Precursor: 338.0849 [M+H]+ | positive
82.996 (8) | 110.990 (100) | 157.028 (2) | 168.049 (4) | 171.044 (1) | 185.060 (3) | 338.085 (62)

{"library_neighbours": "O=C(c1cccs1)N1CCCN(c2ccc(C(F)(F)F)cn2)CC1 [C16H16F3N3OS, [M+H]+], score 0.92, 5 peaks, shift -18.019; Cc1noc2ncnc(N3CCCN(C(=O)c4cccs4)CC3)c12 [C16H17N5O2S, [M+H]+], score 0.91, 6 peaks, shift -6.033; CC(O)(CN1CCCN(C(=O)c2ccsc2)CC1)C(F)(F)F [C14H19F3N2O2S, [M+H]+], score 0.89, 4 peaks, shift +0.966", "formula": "C14H16ClN5OS", "fragments": "168.049 C8H10NOS+; 110.990 C5H3OS+; 82.996 C4H3S+", "smiles": "Nc1ncnc(N2CCCN(C(=O)c3ccsc3)CC2)c1Cl", "instrument": "Bruker timsTOF Pro 2", "collision_energy": "stepped 20/40/60 eV"}
